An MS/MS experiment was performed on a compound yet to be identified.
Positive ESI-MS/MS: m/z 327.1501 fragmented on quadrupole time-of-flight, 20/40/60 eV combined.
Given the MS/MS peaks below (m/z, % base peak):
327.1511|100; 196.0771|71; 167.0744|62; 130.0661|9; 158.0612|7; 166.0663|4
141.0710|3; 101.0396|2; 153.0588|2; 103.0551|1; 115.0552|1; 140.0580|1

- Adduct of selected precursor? [M+H]+
- Molecular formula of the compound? C22H18N2O
- Elucidated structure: C#Cc1cccc(N(C)C(=O)c2cccc(-c3ccccn3)c2C)c1
- Name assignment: N-(3-ethynylphenyl)-N,2-dimethyl-3-(pyridin-2-yl)benzamide
